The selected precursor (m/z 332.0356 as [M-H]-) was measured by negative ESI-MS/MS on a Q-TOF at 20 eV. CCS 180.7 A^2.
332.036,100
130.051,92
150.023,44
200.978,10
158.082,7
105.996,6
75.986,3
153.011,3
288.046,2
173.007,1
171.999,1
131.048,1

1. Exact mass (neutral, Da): 333.0438
2. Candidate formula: C13H16ClNO5S
3. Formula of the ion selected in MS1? C13H15ClNO5S-
4. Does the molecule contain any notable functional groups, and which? carboxylic acid; sulfonamide; benzene ring; morpholine; aryl chloride
5. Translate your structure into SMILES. O=C(O)C1CN(S(=O)(=O)CCc2cccc(Cl)c2)CCO1
6. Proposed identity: 4-[2-(3-chlorophenyl)ethanesulfonyl]morpholine-2-carboxylic acid
